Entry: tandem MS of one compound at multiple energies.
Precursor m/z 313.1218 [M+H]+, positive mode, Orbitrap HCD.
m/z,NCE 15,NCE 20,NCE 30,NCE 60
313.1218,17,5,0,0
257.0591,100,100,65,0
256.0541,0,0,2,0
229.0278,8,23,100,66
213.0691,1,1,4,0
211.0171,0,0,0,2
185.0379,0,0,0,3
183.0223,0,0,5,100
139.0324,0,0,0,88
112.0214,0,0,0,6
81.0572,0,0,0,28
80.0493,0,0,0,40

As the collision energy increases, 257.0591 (C10H13N2O4S+) gives way to 183.0223 (C7H7N2O2S+) as the dominant ion.
Fragments: 257.0591 C10H13N2O4S+, 229.0278 C8H9N2O4S+, 183.0223 C7H7N2O2S+, 139.0324 C6H7N2S+, 81.0572 C5H7N+, 80.0493 C5H6N+
Formula: C14H20N2O4S
Smiles: CCOC(=O)c1nc2c(s1)CN(C(=O)OC(C)(C)C)CC2
